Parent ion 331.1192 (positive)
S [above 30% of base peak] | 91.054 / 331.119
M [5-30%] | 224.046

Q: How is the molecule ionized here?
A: [M+H]+
Q: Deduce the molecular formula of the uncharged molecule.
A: C19H14N4O2
Q: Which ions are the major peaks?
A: 224.046 C12H6N3O2+, 91.054 C7H7+
Q: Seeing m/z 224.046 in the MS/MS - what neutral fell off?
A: C7H9N
Q: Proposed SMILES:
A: c1cccc(CNC(=O)c2cccc(Oc3cnc(C#N)cn3)c2)c1
Q: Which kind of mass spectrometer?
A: Bruker timsTOF Pro 2
Q: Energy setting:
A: 20 eV
Q: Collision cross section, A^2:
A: 187.9
